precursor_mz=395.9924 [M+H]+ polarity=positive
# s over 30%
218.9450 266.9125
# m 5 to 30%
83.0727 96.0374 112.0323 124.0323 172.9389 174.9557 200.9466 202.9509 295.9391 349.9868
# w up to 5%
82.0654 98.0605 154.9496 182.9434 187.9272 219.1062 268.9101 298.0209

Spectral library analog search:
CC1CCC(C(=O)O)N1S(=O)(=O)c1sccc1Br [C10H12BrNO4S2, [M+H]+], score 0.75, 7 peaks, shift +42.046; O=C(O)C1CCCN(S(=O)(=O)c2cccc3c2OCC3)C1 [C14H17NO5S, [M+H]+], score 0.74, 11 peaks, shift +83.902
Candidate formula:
C13H15BrFNO5S
Main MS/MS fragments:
266.9125 C7H5BrFO3S+, 202.9509 C7H5BrFO+, 96.0374 C6H5F+
Exam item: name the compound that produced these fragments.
1-(4-bromo-5-fluoro-2-methoxybenzenesulfonyl)piperidine-3-carboxylic acid
Inferred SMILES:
COc1cc(Br)c(F)cc1S(=O)(=O)N1CCCC(C(=O)O)C1
MS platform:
Bruker timsTOF Pro 2
Energy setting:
40 eV
